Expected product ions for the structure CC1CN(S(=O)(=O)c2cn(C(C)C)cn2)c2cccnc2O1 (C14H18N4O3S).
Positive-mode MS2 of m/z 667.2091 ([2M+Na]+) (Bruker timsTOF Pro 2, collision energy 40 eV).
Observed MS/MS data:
>30%: 345.0992 [C14H18N4NaO3S+]
5-30%: 197.0382 [C8H9N2O2S+]
<5%: 42.0127 / 84.0559
